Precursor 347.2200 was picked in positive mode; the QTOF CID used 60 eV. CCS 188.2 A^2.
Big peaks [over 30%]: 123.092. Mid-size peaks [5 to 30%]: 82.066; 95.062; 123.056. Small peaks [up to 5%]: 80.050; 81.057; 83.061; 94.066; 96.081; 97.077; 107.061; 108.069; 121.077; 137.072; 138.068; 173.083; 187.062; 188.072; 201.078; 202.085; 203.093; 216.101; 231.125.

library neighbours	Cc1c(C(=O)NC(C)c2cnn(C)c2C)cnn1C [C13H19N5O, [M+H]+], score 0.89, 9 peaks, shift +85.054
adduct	[M+H]+
formula	C17H26N6O2
fragments	123.092 C7H11N2+; 123.056 C6H7N2O+; 108.069 C6H8N2+; 95.062 C5H7N2+; 82.066 C5H8N+
smiles	C1CC(O)CN1Cc1cn(C)nc1C(=O)NCc1cn(C)nc1CC
